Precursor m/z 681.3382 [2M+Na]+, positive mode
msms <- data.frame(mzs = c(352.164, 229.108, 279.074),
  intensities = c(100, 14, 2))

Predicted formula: C18H23N3O3. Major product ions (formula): 352.164 C18H23N3NaO3+. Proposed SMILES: Cc1ccc(OCc2nc(C3CC3)no2)c(C(=O)NCC(C)C)c1. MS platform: Bruker timsTOF Pro 2. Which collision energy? 20/40/60 eV combined. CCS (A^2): 256.6.
